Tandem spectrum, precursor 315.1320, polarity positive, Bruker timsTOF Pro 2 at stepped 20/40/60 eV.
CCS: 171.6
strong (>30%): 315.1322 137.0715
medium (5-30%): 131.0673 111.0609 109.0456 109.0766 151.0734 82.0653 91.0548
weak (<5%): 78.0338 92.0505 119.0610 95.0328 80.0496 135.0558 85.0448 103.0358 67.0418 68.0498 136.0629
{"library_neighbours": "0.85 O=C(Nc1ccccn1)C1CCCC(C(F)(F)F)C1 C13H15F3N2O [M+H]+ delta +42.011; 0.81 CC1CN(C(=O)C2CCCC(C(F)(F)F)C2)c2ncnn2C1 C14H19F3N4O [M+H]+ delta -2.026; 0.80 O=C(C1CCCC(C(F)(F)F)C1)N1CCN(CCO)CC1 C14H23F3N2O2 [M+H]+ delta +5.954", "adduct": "[M+H]+", "formula": "C15H17F3N2O2", "fragments": "151.0734 C7H10F3+, 137.0715 C7H9N2O+, 131.0673 C7H9F2+, 111.0609 C7H8F+, 109.0766 C6H9N2+", "rdbe": "7", "smiles": "O=C(C1CCCC(C(F)(F)F)C1)N1CCOc2ncccc21"}
